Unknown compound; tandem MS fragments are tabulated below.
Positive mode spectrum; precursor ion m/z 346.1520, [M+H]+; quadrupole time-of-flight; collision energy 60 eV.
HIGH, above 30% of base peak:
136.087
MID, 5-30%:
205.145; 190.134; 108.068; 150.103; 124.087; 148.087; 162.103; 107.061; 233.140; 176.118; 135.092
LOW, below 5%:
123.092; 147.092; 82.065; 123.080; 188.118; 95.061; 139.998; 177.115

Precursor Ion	C16H20N5O4+
Formula	C16H19N5O4
Smiles	C1CC(NC(=O)c2ccc([N+](=O)[O-])o2)CCN1c1cc(C)nc(C)n1
